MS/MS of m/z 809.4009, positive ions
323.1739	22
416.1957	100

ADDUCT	[2M+Na]+
FORMULA	C23H27N3O3
RDBE	12
SMILES	Cc1c(C(=O)NCCC2CCCN(C(=O)c3ccc[nH]3)C2)oc2c(C)cccc12
INSTRUMENT	Bruker timsTOF Pro 2
COLLISION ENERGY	60 eV
CCS	276.7
